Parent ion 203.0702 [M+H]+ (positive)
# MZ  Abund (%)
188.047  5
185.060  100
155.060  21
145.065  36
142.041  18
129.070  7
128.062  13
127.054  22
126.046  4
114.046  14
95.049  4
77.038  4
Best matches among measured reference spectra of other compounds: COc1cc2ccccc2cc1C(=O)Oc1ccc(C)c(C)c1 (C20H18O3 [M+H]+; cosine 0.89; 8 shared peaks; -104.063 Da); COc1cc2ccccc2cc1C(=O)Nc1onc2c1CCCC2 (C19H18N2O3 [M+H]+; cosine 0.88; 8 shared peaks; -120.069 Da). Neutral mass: 202.0630. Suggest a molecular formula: C12H10O3. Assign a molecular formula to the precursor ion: C12H11O3+. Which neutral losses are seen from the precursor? H2O (water) to 185.060. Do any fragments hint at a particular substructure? 77.038 = phenyl. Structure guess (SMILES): COc1cc2ccccc2cc1C(=O)O. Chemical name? 3-Methoxy-2-naphthoic acid. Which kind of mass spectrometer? Orbitrap ID-X, MSn scans merged into one pseudo-MS2. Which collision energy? stepped or merged NCE 15/20/40/60.
